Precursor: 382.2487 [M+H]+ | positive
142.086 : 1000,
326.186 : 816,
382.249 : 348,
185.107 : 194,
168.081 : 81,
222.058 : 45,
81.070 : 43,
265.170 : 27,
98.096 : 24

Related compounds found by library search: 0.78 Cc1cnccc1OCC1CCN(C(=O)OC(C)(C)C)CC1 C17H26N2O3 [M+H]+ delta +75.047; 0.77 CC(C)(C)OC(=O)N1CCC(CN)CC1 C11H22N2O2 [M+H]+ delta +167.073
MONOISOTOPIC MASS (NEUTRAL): 381.2416
Chemical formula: C23H31N3O2
Which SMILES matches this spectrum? c1cnccc1-c1cccc(CNC2CCC(NC(=O)OC(C)(C)C)CC2)c1
Proposed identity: tert-Butyl ((1r,4r)-4-((3-(pyridin-4-yl)benzyl)amino)cyclohexyl)carbamate
Instrument: Orbitrap ID-X
Energy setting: NCE 20
